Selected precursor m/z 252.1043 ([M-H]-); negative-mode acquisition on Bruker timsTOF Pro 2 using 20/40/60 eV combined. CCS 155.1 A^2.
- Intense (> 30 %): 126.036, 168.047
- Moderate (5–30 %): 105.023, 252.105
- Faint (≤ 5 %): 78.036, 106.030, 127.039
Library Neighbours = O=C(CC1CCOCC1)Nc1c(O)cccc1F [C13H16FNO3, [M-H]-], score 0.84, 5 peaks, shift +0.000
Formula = C13H16FNO3
Fragments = 168.047 C8H7FNO2-, 126.036 C6H5FNO-, 105.023 C6H3NO-
Smiles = O=C(CC1(O)CCCC1)Nc1c(O)cccc1F
